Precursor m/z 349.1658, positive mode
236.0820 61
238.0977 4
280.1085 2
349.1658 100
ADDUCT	[M+H]+
FORMULA	C20H20N4O2
PRECURSOR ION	C20H21N4O2+
SMILES	Cc1nn(-c2ccccc2)c2ncc(C(=O)N3CCOCC34CC4)cc12
INSTRUMENT	Orbitrap ID-X
COLLISION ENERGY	NCE 20
